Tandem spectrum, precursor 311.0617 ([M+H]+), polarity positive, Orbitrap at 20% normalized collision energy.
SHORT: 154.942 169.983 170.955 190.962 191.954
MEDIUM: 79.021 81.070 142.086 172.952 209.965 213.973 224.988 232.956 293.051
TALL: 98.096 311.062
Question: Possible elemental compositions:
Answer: C14H15ClN2O2S (+0.5 ppm), C7H14F3N2O6P (+0.9 ppm), C10H13F2N2O5P (+4.5 ppm), C12H20ClO3PS (-4.9 ppm); 42 CHNOPSFCl formulas within 5 ppm
Question: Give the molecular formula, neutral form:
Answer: C14H15ClN2O2S
Question: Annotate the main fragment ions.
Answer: 293.051 C14H14ClN2OS+; 224.988 C9H6ClN2OS+; 209.965 C8H3ClN2OS+; 191.954 C8HClN2S+; 169.983 C7H5ClNS+; 142.086 C7H12NO2+; 98.096 C6H12N+; 81.070 C6H9+
Question: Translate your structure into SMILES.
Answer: O=C(c1nc2cc(Cl)ccc2s1)N1CCC(CO)CC1
